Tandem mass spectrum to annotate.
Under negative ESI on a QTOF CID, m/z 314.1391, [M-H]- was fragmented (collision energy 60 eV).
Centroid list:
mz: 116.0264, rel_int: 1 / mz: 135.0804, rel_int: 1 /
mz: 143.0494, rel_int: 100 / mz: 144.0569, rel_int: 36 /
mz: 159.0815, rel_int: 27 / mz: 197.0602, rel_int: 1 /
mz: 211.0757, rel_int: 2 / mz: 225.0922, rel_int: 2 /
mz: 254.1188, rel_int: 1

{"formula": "C18H21NO4", "smiles": "CC(C)c1ccc2occ(C(=O)N3CCC(C(=O)O)CC3)c2c1", "name": "1-[5-(propan-2-yl)-1-benzofuran-3-carbonyl]piperidine-4-carboxylic acid"}
